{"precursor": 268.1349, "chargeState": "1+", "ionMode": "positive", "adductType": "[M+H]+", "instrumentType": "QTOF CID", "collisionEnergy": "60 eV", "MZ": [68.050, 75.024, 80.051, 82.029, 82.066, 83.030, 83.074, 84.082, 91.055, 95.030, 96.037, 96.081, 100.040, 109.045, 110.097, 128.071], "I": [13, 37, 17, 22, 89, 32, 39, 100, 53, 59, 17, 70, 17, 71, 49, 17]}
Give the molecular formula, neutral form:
C14H18FNO3
Propose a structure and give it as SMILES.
O=C(O)C1CCCN(CCOc2ccccc2F)C1
